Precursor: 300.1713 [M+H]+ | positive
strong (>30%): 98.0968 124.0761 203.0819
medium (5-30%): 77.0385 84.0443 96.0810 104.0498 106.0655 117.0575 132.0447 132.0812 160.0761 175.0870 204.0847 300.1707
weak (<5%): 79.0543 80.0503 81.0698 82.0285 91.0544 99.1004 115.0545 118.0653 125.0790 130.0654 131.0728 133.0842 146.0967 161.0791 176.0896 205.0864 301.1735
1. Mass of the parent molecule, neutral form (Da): 299.1634
2. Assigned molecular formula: C17H21N3O2
3. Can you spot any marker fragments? 77.0385 = phenyl
4. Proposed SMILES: C=CCN(CC=C)C(=O)NC1CCN(c2ccccc2)C1=O
5. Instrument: Bruker timsTOF Pro 2
6. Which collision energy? 20/40/60 eV combined
7. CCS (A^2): 172.8
